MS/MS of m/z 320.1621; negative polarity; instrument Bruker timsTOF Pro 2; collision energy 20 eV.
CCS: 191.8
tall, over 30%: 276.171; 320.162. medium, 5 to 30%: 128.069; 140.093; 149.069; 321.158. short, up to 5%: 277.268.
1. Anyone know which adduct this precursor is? [M-H]-
2. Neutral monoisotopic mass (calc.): 321.1689
3. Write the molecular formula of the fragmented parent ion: C16H22N3O4-
4. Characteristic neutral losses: CO2 (carbon dioxide) to 276.171
5. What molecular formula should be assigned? C16H23N3O4
6. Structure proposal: O=C(O)CC1CCCN1C(=O)CCc1nc(C2CCCC2)no1
7. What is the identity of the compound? 2-{1-[3-(3-cyclopentyl-1,2,4-oxadiazol-5-yl)propanoyl]pyrrolidin-2-yl}acetic acid
